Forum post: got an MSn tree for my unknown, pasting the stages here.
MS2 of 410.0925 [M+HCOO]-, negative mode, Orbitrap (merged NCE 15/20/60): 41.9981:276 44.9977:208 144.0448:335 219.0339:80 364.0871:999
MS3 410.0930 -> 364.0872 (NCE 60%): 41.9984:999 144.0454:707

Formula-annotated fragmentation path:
C19H16N5O4S- -(CH2O2)-> C18H14N5O2S-
Question: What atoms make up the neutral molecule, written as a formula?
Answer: C18H15N5O2S
Question: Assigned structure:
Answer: O=C(Cc1csc(-c2ncccn2)n1)NCc1ccc2c(c1)CC(=O)N2
